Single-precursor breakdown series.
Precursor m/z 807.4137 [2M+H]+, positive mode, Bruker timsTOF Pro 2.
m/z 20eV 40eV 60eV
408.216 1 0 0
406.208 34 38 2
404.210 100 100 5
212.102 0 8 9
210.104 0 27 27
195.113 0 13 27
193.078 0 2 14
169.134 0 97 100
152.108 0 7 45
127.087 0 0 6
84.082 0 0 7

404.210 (C22H31ClN3O2+) dominates at low energy and 169.134 (C9H17N2O+) at high energy.
Question: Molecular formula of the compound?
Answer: C22H30ClN3O2
Question: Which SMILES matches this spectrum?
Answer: C1CC1C(=O)N1CCC(NC(=O)NCC2(c3cccc(Cl)c3)CCCC2)CC1
